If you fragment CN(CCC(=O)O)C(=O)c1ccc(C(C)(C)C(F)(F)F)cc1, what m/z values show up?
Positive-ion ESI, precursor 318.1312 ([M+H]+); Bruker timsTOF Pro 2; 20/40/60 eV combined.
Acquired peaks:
strong (>30%): 215.0691 [C13H11O3+]
medium (5-30%): 109.0454 127.0359 147.0611 318.1320 [C15H19F3NO3+]
weak (<5%): 91.0548 145.0269 187.0737 [C10H10F3+] 300.1217 [C15H17F3NO2+]
